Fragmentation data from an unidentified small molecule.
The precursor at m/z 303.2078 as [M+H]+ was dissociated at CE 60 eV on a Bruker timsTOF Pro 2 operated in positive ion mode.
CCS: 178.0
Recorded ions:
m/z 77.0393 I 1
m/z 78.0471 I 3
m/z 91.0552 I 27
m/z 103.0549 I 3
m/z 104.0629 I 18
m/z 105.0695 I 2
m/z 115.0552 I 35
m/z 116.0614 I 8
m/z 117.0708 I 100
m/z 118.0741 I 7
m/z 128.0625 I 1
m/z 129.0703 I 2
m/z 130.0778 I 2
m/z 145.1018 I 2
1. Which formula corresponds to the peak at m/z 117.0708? C9H9+
2. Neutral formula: C18H26N2O2
3. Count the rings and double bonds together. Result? 7
4. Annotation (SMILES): c1cc(C2CCC2)ccc1CN1CCCC(O)(CC(N)=O)C1
